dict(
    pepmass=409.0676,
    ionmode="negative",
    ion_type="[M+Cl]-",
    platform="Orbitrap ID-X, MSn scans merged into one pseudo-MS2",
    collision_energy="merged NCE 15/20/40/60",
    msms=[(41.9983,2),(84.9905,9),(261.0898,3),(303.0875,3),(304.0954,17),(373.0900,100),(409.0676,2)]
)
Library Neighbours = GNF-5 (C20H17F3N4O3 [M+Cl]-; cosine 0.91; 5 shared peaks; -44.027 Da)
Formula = C18H13F3N4O2
Diagnostic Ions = 41.9983 = cyanate
Class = Diazines / Pyrimidines and pyrimidine derivatives
Smiles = n1cnc(-c2cccc(C(N)=O)c2)cc1Nc1ccc(OC(F)(F)F)cc1
Name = GNF-2
